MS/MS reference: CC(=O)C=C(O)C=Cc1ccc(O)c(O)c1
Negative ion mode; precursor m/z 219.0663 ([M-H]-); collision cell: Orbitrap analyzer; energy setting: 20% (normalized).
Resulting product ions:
**dominant [above 30% of base peak]** 135.0444; 219.0654
**intermediate [5-30%]** 161.0236
**minor [below 5%]** 177.0549
